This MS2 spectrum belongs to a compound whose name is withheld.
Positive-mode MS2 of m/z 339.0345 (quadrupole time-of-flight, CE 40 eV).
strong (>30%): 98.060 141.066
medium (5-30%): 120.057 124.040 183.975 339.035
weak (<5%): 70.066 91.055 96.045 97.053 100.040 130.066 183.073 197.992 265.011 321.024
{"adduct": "[M+H]+", "neutral_mass": "338.0266", "precursor_ion": "C14H16BrN2O3+", "fragments": "183.975 C7H7BrN+, 141.066 C6H9N2O2+, 130.066 C9H8N+, 124.040 C6H6NO2+, 120.057 C8H8O+, 98.060 C5H8NO+, 97.053 C5H7NO+, 96.045 C5H6NO+", "diagnostic_ions": "91.055 = benzyl/tropylium", "formula": "C14H15BrN2O3", "rdbe": "8", "groups": "amide, alcohol, benzene ring, aryl bromide", "smiles": "n1c(C)oc(C(=O)NC(CO)c2ccc(Br)cc2)c1C"}
